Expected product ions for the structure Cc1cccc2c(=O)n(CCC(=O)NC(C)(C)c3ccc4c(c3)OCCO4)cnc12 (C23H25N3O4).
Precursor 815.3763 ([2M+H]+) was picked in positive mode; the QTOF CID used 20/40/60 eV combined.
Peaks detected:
**big peaks (over 30%)** 408.1935 [C23H26N3O4+]
**mid-size peaks (5 to 30%)** 177.0914 [C11H13O2+]
**small peaks (up to 5%)** 232.1082 [C12H14N3O2+]
Ion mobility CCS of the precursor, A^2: 264.4
